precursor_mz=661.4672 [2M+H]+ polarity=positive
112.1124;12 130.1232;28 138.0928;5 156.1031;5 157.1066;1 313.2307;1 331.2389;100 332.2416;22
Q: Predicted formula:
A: C20H30N2O2
Q: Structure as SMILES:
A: CC1(C)CN(C(=O)NC2CCCC(c3ccccc3)C2)CCC1O
Q: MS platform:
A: Bruker timsTOF Pro 2
Q: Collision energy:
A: stepped 20/40/60 eV
Q: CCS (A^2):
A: 262.6
